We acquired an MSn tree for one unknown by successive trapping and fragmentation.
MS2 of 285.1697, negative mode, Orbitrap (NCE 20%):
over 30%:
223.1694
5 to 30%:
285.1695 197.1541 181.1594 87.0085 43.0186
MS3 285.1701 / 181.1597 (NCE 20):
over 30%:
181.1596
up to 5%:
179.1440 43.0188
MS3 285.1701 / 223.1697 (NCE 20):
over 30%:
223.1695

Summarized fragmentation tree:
C15H25O5-, minus C3H4O4 gives C12H21O-
C15H25O5-, minus CH2O3 gives C14H23O2-
Question: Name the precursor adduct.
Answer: [M-H]-
Question: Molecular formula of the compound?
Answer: C15H26O5
Question: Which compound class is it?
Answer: Fatty acids and conjugates
Question: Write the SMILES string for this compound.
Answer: CCCCCC=CCCCC(C(=O)O)C(O)CC(=O)O
